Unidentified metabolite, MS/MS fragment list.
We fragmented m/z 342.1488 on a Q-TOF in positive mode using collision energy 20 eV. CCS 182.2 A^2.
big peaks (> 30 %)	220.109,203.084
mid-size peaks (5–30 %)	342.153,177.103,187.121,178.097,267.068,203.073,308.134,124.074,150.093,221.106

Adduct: [M+H]+
Formula: C15H23N3O4S
Smiles: CC(Nc1ccc(CS(=O)(=O)C(C)(C)C)cc1)C(=O)NC(N)=O
